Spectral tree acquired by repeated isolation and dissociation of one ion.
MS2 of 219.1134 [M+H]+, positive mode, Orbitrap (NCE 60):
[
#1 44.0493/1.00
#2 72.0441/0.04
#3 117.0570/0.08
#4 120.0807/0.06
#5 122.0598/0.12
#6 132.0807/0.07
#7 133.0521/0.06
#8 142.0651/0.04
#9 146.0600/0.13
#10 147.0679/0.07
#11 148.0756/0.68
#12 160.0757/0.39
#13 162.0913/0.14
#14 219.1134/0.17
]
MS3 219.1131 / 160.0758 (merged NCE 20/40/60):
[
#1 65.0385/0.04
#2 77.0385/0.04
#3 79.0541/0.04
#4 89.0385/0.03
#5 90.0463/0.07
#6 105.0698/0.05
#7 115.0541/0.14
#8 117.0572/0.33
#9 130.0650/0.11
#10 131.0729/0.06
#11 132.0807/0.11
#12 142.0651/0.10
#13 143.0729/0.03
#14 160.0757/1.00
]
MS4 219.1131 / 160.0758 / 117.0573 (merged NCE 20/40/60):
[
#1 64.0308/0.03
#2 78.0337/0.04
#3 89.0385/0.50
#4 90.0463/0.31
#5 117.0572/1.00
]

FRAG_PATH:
C12H15N2O2+, minus C2H5NO gives C10H10NO+, minus C2H3O gives C8H7N+
{"formula": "C12H14N2O2", "smiles": "O=CN1CC2CC(C1)c1cccc(=O)n1C2", "name": "N-Formylcytisine"}
